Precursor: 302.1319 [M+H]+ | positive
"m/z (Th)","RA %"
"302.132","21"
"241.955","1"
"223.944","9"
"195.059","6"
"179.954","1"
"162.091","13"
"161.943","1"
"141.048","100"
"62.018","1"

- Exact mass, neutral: 301.1249
- Top-ranked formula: C16H19N3OS
- 2D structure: Cc1cccc(NC(=O)CCSc2nc(C)cc(C)n2)c1
- Instrument: Orbitrap ID-X
- Energy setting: 15% (normalized)
